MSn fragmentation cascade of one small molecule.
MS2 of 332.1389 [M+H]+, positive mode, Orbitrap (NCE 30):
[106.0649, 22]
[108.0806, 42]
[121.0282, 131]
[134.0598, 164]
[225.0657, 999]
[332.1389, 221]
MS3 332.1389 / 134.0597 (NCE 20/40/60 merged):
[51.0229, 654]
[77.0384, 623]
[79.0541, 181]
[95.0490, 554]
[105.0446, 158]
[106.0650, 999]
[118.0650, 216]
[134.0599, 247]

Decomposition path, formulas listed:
C20H18N3O2+, minus C12H10N2O gives C8H8NO+
1. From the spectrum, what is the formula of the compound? C20H17N3O2
2. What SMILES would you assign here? CN(C(=O)c1ccc(NC(=O)c2ccncc2)cc1)c1ccccc1
